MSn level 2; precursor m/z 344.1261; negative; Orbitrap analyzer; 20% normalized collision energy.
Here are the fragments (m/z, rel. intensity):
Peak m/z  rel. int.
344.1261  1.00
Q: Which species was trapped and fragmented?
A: [M-H]-
Q: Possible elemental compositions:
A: C10H19N9O3S (+0.6 ppm), C17H19N3O5 (+2.6 ppm), C15H21F2N3O2S (+3.3 ppm); 29 CHNOPSFCl formulas within 5 ppm
Q: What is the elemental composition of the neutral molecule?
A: C17H19N3O5
